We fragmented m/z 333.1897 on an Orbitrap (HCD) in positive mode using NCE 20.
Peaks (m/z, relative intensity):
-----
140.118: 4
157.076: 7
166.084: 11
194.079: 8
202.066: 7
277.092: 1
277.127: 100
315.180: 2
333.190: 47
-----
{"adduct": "[M+H]+", "neutral_mass": "332.1824", "formula": "C15H23F3N4O", "fragments": "277.127 C11H16F3N4O+, 194.079 C8H11F3NO+, 166.084 C7H11F3N+, 140.118 C7H14N3+", "smiles": "CC(C)(C)n1cc(NC(=O)C2CCCN(CC(F)(F)F)C2)cn1"}
